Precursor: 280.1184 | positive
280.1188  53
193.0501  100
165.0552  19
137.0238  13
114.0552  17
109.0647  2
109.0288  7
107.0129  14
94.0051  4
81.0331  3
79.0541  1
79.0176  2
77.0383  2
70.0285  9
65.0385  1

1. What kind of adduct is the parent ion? [M+H]+
2. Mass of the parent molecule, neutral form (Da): 279.1107
3. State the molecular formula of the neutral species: C14H17NO5
4. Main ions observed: 193.0501 C10H9O4+; 165.0552 C9H9O3+; 114.0552 C5H8NO2+
5. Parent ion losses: C4H9NO (morpholine) to 193.0501
6. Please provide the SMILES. COc1cc(C(=O)N2CCOCC2)cc2c1OCCO2
7. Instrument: Bruker timsTOF Pro 2
8. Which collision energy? 20/40/60 eV combined
9. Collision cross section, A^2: 163.4
